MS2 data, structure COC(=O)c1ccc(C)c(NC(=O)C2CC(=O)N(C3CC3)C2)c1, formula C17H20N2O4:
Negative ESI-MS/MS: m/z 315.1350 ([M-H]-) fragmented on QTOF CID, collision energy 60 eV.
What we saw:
105.059 100 C7H7N-
131.038 6 C8H5NO-
140.051 4 C10H6N-
141.059 12 C10H7N-
149.049 18 C8H7NO2-
155.074 14 C11H9N-
164.072 6 C9H10NO2-
Ion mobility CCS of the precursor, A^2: 183.4
